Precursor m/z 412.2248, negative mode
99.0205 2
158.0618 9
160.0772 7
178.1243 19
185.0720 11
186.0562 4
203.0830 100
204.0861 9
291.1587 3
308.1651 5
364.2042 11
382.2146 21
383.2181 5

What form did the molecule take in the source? [M-H]-. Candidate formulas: C23H31N3O4 (+1.5 ppm), C21H28FN7O (-4.5 ppm), C19H41ClNO2PS (+8.9 ppm); 66 CHNOPSFCl formulas within 10 ppm. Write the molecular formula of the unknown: C23H31N3O4. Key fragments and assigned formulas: 382.2146 C22H28N3O3-; 364.2042 C22H26N3O2-; 308.1651 C20H22NO2-; 203.0830 C11H11N2O2-; 185.0720 C11H9N2O-; 178.1243 C11H16NO-; 160.0772 C10H10NO-; 158.0618 C10H8NO-. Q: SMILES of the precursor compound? NC(=O)C(CO)NC(=O)C(Cc1ccccc1)NC(=O)C12CC3CC(CC(C3)C1)C2. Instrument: Bruker timsTOF Pro 2. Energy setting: 40 eV. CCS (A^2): 201.6.
